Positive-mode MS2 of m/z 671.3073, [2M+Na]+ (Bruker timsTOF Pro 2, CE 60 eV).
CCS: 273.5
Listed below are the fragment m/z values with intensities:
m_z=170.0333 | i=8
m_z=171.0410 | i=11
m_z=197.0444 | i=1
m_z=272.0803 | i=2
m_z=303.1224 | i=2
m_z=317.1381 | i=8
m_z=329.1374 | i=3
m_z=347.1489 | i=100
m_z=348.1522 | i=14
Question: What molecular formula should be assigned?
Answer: C18H20N4O2
Question: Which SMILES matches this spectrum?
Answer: O=c1cc(CN2CCCOC(c3ccccc3)C2)[nH]c2ccnn12
